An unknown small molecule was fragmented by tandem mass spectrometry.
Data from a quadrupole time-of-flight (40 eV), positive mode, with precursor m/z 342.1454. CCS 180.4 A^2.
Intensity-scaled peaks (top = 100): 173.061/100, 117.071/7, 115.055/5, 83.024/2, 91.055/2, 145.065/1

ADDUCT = [M+H]+
NEUTRAL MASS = 341.1376
FORMULA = C18H19N3O4
RDBE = 11
SMILES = Cc1noc(C2CC(O)CN2C(=O)c2oc3c(C)cccc3c2C)n1
